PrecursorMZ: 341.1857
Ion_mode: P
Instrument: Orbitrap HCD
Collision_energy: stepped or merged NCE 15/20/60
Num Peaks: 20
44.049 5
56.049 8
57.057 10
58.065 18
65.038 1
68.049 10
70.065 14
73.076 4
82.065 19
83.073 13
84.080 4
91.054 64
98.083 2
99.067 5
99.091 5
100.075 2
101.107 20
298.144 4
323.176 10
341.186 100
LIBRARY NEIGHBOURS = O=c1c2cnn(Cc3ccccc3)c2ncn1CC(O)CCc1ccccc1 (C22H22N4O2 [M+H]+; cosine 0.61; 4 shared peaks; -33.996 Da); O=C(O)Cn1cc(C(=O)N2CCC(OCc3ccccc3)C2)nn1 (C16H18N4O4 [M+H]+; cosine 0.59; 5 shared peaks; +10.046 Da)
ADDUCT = [M+H]+
FORMULA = C20H24N2O3
RDBE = 10
SMILES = O=C(COc1ccc(OCc2ccccc2)cc1)N1CCCNCC1
